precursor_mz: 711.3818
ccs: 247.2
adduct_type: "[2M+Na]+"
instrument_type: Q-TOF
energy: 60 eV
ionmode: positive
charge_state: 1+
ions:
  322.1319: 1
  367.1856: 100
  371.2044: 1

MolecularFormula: C17H24N6O2
Rings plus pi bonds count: 9
